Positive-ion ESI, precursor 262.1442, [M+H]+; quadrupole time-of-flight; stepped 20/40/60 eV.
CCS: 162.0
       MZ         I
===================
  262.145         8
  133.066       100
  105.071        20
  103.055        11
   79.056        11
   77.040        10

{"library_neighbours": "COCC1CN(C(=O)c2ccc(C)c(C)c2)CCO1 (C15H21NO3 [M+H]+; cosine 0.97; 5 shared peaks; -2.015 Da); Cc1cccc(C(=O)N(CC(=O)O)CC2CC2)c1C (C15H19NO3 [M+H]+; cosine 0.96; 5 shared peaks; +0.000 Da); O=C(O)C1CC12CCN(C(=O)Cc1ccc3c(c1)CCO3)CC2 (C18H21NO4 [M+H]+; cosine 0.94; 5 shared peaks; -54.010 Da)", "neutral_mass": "261.1365", "formula": "C15H19NO3", "diagnostic_ions": "77.040 = phenyl", "smiles": "c1(C(=O)N(CC(=O)O)CC2CC2)ccc(CC)cc1"}
